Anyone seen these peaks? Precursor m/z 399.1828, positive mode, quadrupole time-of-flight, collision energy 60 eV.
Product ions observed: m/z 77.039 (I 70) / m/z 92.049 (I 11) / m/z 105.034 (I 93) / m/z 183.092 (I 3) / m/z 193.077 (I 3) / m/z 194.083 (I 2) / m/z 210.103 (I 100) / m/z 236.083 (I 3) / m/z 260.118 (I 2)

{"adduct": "[M+H]+", "neutral_mass": "398.1743", "precursor_ion": "C24H23N4O2+", "fragments": "210.103 C13H12N3+; 105.034 C7H5O+; 77.039 C6H5+", "diagnostic_ions": "105.034 = benzoyl; 77.039 = phenyl", "formula": "C24H22N4O2", "rdbe": "16", "groups": "amide; benzene ring; imidazole", "name": "N-[2-(1H-1,3-benzodiazol-2-yl)phenyl]-4-(phenylformamido)butanamide", "smiles": "O=C(CCCNC(=O)c1ccccc1)Nc1ccccc1-c1nc2ccccc2[nH]1"}
